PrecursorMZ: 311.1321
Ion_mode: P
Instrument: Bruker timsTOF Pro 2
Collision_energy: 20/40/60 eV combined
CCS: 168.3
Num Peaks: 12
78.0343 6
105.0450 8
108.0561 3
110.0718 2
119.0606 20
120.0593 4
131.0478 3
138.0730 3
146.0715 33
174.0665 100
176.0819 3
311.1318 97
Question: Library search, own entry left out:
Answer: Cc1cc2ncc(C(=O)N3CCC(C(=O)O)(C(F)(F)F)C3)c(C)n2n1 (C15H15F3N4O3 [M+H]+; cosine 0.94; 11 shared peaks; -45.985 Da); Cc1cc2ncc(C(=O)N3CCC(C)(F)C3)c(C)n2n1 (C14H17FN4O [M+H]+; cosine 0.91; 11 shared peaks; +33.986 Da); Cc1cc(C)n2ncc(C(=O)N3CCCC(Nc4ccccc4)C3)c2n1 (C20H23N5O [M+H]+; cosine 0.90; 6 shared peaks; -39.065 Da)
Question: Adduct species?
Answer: [M+H]+
Question: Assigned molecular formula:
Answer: C14H16F2N4O2
Question: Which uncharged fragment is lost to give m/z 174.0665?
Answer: C5H9F2NO
Question: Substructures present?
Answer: amide, pyrazole, pyrimidine
Question: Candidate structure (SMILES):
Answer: Cc1cc2ncc(C(=O)N3CCOCC(F)(F)C3)c(C)n2n1
Question: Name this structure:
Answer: 4-{2,7-dimethylpyrazolo[1,5-a]pyrimidine-6-carbonyl}-6,6-difluoro-1,4-oxazepane
